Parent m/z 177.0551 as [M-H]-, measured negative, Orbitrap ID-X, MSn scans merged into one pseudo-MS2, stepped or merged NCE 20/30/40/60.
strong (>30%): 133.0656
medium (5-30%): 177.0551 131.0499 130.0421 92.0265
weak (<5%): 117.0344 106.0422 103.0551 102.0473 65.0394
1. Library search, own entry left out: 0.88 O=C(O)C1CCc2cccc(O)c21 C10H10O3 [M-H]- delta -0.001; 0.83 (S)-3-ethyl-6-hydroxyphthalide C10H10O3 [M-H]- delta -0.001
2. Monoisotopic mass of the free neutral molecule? 178.0630
3. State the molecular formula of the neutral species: C10H10O3
4. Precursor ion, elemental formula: C10H9O3-
5. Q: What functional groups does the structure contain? carboxylic acid, phenol, benzene ring
6. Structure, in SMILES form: O=C(O)C1CC1c1cccc(O)c1
